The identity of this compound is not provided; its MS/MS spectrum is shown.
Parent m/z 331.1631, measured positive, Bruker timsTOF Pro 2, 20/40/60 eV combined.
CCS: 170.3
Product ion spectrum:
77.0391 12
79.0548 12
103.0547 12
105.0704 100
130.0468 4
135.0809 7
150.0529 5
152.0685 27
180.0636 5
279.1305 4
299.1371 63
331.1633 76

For [M+H]+ the neutral molecule weighs 331.1631 - 1.0073 = 330.1558.
Of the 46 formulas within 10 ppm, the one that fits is C16H21F3N2O2 (+0.9 ppm, RDBE 6).
Major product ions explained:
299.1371 C15H18F3N2O+, loss of methanol (CH4O)
279.1305 C15H17F2N2O+, loss of CH5FO
180.0636 C7H9F3NO+, loss of C9H13NO
152.0685 C6H9F3N+, loss of C10H13NO2
150.0529 C6H7F3N+, loss of C10H15NO2
135.0809 C9H11O+, loss of C7H11F3N2O
105.0704 C8H9+, loss of C8H13F3N2O2
103.0547 C8H7+, loss of C8H15F3N2O2
77.0391 C6H5+, loss of C10H17F3N2O2; phenyl
Rough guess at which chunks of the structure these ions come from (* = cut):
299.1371 *Cc1cccc(CNC(=O)C2CN(C)CC2C(F)(F)F)c1
180.0636 *C(=O)C1CN(C)CC1C(F)(F)F
152.0685 *C1CN(C)CC1C(F)(F)F
150.0529 *C1CN(C)CC1C(F)(F)F
Our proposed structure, COCc1cccc(CNC(=O)C2CN(C)CC2C(F)(F)F)c1, matches the formula C16H21F3N2O2.
Other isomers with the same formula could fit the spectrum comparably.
